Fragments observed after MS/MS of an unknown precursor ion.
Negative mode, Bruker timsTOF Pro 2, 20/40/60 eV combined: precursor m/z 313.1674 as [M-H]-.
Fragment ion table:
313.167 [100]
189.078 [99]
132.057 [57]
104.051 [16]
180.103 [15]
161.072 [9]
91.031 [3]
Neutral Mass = 314.1743
Formula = C17H22N4O2
Rdbe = 9
Smiles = O=C(CCC1CCCC1)NCC(=O)Nc1ccc2c[nH]nc2c1
